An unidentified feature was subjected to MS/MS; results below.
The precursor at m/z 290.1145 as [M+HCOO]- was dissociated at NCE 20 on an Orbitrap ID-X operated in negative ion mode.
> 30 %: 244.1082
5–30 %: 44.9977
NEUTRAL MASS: 245.1164
FRAGMENTS: 244.1082 C13H14N3O2-
NEUTRAL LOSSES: CH2O2 (formic acid from the adduct) to 244.1082
FORMULA: C13H15N3O2
CLASS: Benzene and substituted derivatives / Anilides
SMILES: O=C1CC(C)C(c2ccc(NC(C)=O)cc2)=NN1
